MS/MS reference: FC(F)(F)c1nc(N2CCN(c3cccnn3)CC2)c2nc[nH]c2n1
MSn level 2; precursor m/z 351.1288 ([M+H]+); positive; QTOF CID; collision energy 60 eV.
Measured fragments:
strong (>30%): 96.056 [C4H6N3+] 122.072 [C6H8N3+]
medium (5-30%): 95.061 119.035 [C5H3N4+] 160.062 [C7H6N5+] 183.048 210.059 [C8H6F2N5+] 230.065 [C8H7F3N5+]
